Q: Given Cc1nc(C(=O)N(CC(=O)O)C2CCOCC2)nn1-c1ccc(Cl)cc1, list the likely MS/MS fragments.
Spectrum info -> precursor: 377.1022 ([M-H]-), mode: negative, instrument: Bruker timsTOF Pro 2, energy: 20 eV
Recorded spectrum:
strong (>30%): 192.033 377.103
medium (5-30%): 312.088 319.099
